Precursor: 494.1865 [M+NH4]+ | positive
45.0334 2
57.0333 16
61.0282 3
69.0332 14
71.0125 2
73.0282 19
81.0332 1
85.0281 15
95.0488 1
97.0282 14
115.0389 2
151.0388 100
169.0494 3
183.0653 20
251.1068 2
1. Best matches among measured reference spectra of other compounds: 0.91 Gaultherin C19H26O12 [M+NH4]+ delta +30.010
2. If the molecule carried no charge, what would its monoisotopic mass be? 476.1530
3. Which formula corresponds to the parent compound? C20H28O13
4. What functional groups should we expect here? ester; alcohol; methoxy; glycoside; benzene ring
5. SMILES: OC1COC(OCC2OC(Oc3cc(OC)ccc3C(=O)OC)C(O)C(O)C2O)C(O)C1O
6. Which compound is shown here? Primeverin
7. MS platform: Orbitrap ID-X
8. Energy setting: 60% (normalized)
